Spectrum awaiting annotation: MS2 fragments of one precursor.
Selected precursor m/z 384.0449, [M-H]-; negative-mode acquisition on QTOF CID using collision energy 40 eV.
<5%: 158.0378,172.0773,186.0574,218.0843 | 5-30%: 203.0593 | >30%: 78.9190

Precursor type [M-H]-; M(neutral) = 384.0449 + 1.0073 = 385.0522 Da.
Elemental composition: C16H20BrNO5, -0.8 ppm, RDBE 7.
Breaking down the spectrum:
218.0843 C12H12NO3-, loss of C4H7BrO2
203.0593 C11H9NO3-, loss of C5H10BrO2
172.0773 C11H10NO-, loss of C5H9BrO4
78.9190 Br-, loss of C16H19NO5; bromide
In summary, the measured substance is CCCOc1c(Br)cc(C(=O)N2CCCC2C(=O)O)cc1OC, of composition C16H20BrNO5.
